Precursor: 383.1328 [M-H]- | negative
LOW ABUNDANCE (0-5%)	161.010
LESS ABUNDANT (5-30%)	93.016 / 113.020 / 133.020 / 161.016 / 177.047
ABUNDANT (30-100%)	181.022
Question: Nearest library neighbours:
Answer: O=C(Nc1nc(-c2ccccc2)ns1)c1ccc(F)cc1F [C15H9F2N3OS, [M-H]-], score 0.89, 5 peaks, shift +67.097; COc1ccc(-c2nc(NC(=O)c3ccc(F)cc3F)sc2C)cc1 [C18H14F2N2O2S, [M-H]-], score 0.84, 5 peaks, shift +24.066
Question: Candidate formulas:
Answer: C20H18F2N4O2 (+0.8 ppm), C12H22F2N6O4S (+2.5 ppm), C15H21FN6O3S (+5.4 ppm), C13H23F2N4O5P (+6.9 ppm), C15H25FO10 (-8.1 ppm); 123 CHNOPSFCl formulas within 10 ppm
Question: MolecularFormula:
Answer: C20H18F2N4O2
Question: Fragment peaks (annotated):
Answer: 181.022 C8H3F2N2O-; 177.047 C9H6FN2O-; 161.016 C8H2FN2O-; 133.020 C7H2FN2-; 113.020 C6H3F2-
Question: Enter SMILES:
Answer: CC(=O)Nc1cccc2c1CCN(Cc1noc(-c3ccc(F)cc3F)n1)C2
Question: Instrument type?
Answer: Bruker timsTOF Pro 2
Question: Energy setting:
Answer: 40 eV
Question: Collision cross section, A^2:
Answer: 194.2
